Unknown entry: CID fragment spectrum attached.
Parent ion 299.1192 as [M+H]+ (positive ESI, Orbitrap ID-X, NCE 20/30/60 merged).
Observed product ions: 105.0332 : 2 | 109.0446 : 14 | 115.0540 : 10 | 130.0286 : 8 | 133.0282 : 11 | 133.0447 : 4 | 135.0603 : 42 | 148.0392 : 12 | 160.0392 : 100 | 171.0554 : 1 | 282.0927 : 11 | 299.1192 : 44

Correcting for [M+H]+, the parent compound comes out at 299.1192 - 1.0073 = 298.1119 Da.
There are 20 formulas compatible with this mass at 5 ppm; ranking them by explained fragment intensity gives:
C17H15FN2O2 +0.6 ppm, 100%
C7H13F3N8O2 +1.9 ppm, 99%
C14H16F2N2O3 -3.3 ppm, 99%
C8H17F2N6O2P +0.2 ppm, 85%
Of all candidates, C17H15FN2O2 explains the product ions best (+0.6 ppm, RDBE 11).
Interpretation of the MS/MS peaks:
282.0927 C17H13FNO2+, loss of ammonia (H3N)
160.0392 C9H6NO2+, loss of C8H10FN
148.0392 C8H6NO2+, loss of C9H10FN
135.0603 C9H8F+, loss of C8H8N2O2
133.0447 C9H6F+, loss of C8H10N2O2
133.0282 C8H5O2+, loss of C9H11FN2
130.0286 C8H4NO+, loss of C9H12FNO
115.0540 C9H7+, loss of C8H9FN2O2
109.0446 C7H6F+, loss of C10H10N2O2; fluorobenzyl
Substructures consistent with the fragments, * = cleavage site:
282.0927 *C(Cc1cccc(F)c1)CN1C(=O)c2ccccc2C1=O
160.0392 *CN1C(=O)c2ccccc2C1=O
148.0392 *N1C(=O)c2ccccc2C1=O
135.0603 *CC(*)Cc1cccc(F)c1
Taken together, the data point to NC(Cc1cccc(F)c1)CN1C(=O)c2ccccc2C1=O (C17H15FN2O2).
